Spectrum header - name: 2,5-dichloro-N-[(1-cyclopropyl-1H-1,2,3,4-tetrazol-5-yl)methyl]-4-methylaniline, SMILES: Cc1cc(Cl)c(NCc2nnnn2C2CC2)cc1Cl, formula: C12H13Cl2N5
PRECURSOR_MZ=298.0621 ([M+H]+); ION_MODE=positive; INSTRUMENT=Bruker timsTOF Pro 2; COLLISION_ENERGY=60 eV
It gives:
# STRONG (>30%)
89.0391, 125.0156, 188.0034
# MEDIUM (5-30%)
99.0000, 116.0499, 117.0575, 152.0266
Collision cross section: 227.9
